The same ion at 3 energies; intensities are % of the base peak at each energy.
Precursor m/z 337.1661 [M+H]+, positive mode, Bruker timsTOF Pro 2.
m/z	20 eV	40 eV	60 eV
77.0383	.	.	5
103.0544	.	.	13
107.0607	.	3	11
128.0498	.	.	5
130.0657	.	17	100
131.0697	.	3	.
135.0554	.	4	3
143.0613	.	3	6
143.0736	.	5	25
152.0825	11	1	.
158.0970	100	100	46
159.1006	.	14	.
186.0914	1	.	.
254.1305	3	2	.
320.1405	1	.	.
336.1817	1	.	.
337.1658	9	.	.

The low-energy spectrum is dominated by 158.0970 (C11H12N+), the high-energy spectrum by 130.0657 (C9H8N+).
- What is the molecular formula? C19H20N4O2
- Structure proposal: CCn1cc(CC(=O)Nc2ccc(NC(N)=O)cc2)c2ccccc21
- Give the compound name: N-[4-(carbamoylamino)phenyl]-2-(1-ethyl-1H-indol-3-yl)acetamide
